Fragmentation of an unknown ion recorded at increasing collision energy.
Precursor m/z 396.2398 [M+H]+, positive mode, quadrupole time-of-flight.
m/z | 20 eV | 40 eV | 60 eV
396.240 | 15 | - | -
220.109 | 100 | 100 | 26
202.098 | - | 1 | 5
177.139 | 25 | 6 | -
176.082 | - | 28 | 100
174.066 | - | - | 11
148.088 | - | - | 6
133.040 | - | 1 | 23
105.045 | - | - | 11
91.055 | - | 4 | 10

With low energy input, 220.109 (C11H14N3O2+) is the prominent product ion; with high energy input, 176.082 (C9H10N3O+) is.
What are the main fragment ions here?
220.109 C11H14N3O2+, 177.139 C11H17N2+, 176.082 C9H10N3O+, 174.066 C9H8N3O+, 133.040 C7H5N2O+, 105.045 C6H5N2+
State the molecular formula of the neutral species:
C22H29N5O2
Connectivity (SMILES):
O1CCN(c2ccc(NC(=O)N3CCN(Cc4ccccc4)CC3)c(C)n2)CC1
